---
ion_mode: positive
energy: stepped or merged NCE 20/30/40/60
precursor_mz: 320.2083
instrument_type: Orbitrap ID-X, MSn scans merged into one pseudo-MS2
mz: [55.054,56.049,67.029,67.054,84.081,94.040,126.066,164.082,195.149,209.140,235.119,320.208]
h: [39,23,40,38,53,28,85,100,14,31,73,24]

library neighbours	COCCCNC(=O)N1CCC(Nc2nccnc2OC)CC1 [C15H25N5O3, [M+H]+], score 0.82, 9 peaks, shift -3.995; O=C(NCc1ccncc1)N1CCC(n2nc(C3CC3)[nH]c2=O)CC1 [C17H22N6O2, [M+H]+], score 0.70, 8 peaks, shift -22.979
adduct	[M+H]+
neutral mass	319.2008
candidate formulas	C16H25N5O2 (+0.6 ppm), C16H33NOS2 (+2.1 ppm), C11H26ClN9 (+3.3 ppm), C15H29NO6 (+4.8 ppm); 7 CHNOPSFCl formulas within 5 ppm
formula	C16H25N5O2
diagnostic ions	84.081 = tetrahydropyridinium (piperidine type)
groups	methoxy; urea; piperidine
name	N-CYCLOPENTYL-4-[(3-METHOXYPYRAZIN-2-YL)AMINO]PIPERIDINE-1-CARBOXAMIDE
smiles	COc1nccnc1NC1CCN(C(=O)NC2CCCC2)CC1
